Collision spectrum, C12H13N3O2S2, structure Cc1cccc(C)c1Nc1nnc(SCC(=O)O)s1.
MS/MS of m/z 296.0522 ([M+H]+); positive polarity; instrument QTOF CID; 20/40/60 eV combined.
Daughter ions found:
296.0527 / 999 C12H14N3O2S2+,
278.0422 / 135 C12H12N3OS2+,
164.0512 / 491,
147.0917 / 186,
146.0836 / 179,
145.0767 / 220,
131.0696 / 143,
130.0658 / 121,
120.0813 / 197 C8H10N+,
117.0578 / 101,
105.0702 / 211 C8H9+
